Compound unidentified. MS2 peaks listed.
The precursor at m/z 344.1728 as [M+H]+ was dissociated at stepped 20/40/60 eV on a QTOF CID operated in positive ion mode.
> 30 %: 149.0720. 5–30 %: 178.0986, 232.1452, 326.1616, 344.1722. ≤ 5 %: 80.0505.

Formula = C17H21N5O3
Smiles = OC(=O)c1cnn(C2CCN(C(=O)c3cc(C4CC4)n(C)n3)CC2)c1
